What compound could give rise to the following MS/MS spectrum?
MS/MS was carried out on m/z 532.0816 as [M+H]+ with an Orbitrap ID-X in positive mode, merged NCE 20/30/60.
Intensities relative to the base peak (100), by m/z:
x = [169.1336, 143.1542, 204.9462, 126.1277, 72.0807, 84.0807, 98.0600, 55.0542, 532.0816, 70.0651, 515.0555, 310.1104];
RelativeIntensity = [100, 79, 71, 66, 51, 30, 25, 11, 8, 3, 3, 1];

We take [M+H]+, so the intact neutral weighs 532.0816 - 1.0073 = 531.0743 Da.
The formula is C20H24BrF2N5O3S (-1.5 ppm, RDBE 10).
Which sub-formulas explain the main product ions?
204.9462 C7H4BrF2+, loss of C13H21N5O3S
169.1336 C9H17N2O+, loss of C11H8BrF2N3O2S
143.1542 C8H19N2+, loss of C12H6BrF2N3O3S
126.1277 C8H16N+, loss of C12H9BrF2N4O3S
98.0600 C5H8NO+, loss of C15H17BrF2N4O2S
84.0807 C5H10N+, loss of C15H15BrF2N4O3S
72.0807 C4H10N+, loss of C16H15BrF2N4O3S
Fragmentation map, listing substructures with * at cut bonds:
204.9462 *Cc1c(F)cc(Br)cc1F
169.1336 *C(=O)NCCCCN1CCCC1
143.1542 *NCCCCN1CCCC1
126.1277 *CCCCN1CCCC1
Chemical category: Azoles / Thiazoles
Formula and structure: C20H24BrF2N5O3S; NC(=O)c1c(OCc2c(F)cc(Br)cc2F)nsc1NC(=O)NCCCCN1CCCC1
